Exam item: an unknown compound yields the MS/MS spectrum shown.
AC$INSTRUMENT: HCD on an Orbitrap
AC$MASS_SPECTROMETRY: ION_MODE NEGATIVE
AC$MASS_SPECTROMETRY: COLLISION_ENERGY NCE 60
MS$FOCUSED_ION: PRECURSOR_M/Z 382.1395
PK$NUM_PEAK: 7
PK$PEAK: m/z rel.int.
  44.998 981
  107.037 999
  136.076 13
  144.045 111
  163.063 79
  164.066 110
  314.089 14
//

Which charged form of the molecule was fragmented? [M+HCOO]-. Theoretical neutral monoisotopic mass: 337.1426. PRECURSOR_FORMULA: C20H20N3O5-. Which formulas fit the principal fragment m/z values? 163.063 C9H9NO2-; 144.045 C9H6NO-; 107.037 C6H5NO-. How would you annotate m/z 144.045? C9H6NO-. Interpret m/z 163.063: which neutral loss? C11H11N2O3. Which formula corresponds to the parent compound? C19H19N3O3. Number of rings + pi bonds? 12. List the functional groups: urea; benzene ring; pyridine; furan. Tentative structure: c1cc(NC(=O)NCc2ccnc(-c3ccco3)c2)ccc1OCC.
